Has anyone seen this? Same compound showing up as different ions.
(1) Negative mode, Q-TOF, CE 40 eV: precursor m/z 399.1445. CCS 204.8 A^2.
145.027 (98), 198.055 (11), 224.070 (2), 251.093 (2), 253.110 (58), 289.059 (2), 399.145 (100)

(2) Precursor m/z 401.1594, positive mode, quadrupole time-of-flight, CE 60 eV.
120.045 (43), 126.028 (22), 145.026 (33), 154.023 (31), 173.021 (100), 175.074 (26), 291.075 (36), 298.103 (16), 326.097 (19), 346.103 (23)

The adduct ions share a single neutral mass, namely 400.1518 from 399.1445 as [M-H]-, 400.1521 from 401.1594 as [M+H]+.
1. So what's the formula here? C21H19F3N4O
2. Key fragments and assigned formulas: from the [M+H]+ precursor, 346.103 C20H12F2N4+; 326.097 C17H12F2N4O+; 173.021 C8H4F3O+; 145.026 C7H4F3+; 120.045 C7H6NO+
3. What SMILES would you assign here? c1cc(C(F)(F)F)ccc1C(=O)Nc1ccc(-c2nnc3n2CCCCC3)cc1
4. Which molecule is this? N-(4-{5H,6H,7H,8H,9H-[1,2,4]triazolo[4,3-a]azepin-3-yl}phenyl)-4-(trifluoromethyl)benzamide
